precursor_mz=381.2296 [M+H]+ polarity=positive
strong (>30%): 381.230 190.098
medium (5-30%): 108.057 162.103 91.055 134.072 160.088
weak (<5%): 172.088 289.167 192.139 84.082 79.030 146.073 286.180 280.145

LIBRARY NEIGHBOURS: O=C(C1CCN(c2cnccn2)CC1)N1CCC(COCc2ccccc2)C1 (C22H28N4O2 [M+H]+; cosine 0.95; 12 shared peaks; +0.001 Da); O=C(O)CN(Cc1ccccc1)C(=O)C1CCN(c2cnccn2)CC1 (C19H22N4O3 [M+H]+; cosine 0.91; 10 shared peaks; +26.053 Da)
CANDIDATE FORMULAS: C16H34Cl2N6 (+0.3 ppm), C21H33ClN2O2 (-1.9 ppm), C22H28N4O2 (+2.9 ppm), C19H32ClF3N2 (+4.5 ppm), C20H38Cl2O2 (-6.7 ppm); 43 CHNOPSFCl formulas within 10 ppm
FORMULA: C22H28N4O2
FRAGMENTS: 190.098 C10H12N3O+; 162.103 C9H12N3+; 108.057 C5H6N3+
SMILES: O=C(C1CCN(c2cnccn2)CC1)N1CCC(OCc2ccccc2)CC1
INSTRUMENT: Bruker timsTOF Pro 2
COLLISION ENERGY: stepped 20/40/60 eV
CCS: 191.1
